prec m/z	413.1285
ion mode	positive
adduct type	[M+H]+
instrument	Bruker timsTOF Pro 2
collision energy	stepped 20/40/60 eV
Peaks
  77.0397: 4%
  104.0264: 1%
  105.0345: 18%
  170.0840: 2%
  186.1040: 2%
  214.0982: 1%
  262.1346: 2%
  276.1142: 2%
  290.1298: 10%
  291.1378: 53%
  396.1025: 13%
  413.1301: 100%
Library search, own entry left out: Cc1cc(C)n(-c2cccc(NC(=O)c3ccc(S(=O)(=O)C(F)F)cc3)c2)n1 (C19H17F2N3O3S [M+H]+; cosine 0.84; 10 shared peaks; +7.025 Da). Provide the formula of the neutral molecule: C20H20N4O4S. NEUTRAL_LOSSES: H3N (ammonia) to 396.1025. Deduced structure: Cc1cc(C)n(-c2cccc(NC(=O)c3ccc(S(=O)(=O)CC(N)=O)cc3)c2)n1.
